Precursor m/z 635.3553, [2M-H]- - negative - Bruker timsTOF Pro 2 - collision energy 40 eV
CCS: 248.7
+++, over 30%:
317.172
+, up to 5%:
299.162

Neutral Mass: 318.1804
Formula: C15H22N6O2
Fragments: 317.172 C15H21N6O2-
Smiles: CCn1cc(C(=O)NCC2CCC(c3nc(C)n[nH]3)O2)c(C)n1
